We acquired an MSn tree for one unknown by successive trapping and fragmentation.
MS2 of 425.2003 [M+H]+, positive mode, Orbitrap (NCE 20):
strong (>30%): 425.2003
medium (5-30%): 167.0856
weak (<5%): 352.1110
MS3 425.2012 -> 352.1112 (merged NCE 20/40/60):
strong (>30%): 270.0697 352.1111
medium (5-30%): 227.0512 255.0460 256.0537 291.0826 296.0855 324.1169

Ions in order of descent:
C23H29N4O2S+ -(C4H11N)-> C19H18N3O2S+
{"formula": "C23H28N4O2S", "smiles": "CCN(CC)C(=O)C1CCN(c2nc3ccc(-c4cccc(OC)c4)nc3s2)CC1", "name": "N,N-DIETHYL-1-[5-(3-METHOXYPHENYL)-[1,3]THIAZOLO[5,4-B]PYRIDIN-2-YL]PIPERIDINE-4-CARBOXAMIDE"}
